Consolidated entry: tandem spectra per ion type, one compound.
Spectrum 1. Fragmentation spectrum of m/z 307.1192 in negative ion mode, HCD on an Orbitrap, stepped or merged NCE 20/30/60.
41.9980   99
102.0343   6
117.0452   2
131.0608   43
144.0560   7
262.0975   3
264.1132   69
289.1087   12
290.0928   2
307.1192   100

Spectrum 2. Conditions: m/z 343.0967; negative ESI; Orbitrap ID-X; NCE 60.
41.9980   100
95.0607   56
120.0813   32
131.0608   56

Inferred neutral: 308.1265 from 307.1192 as [M-H]-, 308.1273 from 343.0967 as [M+Cl]-
Formula	C17H16N4O2
Fragments	from the [M+Cl]- precursor, 41.9980 CNO-
Smiles	NC(=O)Cn1c(CNC(=O)c2ccccc2)nc2ccccc21
